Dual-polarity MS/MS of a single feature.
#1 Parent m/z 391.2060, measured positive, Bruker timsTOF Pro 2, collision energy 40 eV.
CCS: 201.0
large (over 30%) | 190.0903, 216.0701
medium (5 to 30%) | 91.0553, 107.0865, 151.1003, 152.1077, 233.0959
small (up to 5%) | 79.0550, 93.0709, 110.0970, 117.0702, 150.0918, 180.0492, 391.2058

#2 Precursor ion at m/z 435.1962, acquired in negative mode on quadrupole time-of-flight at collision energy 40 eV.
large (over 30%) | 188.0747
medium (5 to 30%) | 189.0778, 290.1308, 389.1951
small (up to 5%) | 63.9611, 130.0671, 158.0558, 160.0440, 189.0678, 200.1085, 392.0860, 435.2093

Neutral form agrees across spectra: 390.1987 from 391.2060 as [M+H]+, 390.1980 from 435.1962 as [M+HCOO]-.
Question: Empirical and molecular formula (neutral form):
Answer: C21H30N2O3S
Question: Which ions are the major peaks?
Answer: from the [M+H]+ precursor, 216.0701 C9H14NO3S+, 190.0903 C8H16NO2S+, 152.1077 C9H14NO+, 151.1003 C9H13NO+, 91.0553 C7H7+
Question: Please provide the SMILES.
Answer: O=C(NC1CCC(c2ccccc2)CC1)N1CCCC2(CCS(=O)(=O)C2)C1
